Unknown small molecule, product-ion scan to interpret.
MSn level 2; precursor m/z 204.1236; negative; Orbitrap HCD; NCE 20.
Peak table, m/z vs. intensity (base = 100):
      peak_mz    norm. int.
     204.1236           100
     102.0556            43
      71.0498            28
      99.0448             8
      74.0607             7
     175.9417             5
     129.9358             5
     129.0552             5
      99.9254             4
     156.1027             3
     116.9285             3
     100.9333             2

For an [M-H]- ion, the uncharged species has mass 204.1236 + 1.0073 = 205.1309 Da.
Within 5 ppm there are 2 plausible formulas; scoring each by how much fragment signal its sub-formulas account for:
C9H19NO4 -2.6 ppm, 83%
C10H20FNS +4.0 ppm, 0%
Assigning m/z 102.0556 as C4H8NO2- works for C9H19NO4; the same peak has no subformula in C10H20FNS.
Fragments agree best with C9H19NO4, which has 1 rings plus double bonds and a -2.6 ppm error.
Top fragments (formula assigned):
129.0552 C6H9O3-, loss of C3H9NO
102.0556 C4H8NO2-, loss of C5H10O2
99.0448 C5H7O2-, loss of C4H11NO2
74.0607 C3H8NO-, loss of C6H10O3
71.0498 C4H7O-, loss of C5H11NO3
Candidate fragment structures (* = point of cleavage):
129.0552 *C(=O)C(O)C(C)(C)CO
102.0556 *C(=O)NCCCO
99.0448 *C(=O)C(O)C(*)(C)C
74.0607 *NCCCO
Which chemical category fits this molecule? Fatty amides
These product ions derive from C(CO)CNC(=O)C(O)C(C)(C)CO, molecular formula C9H19NO4.
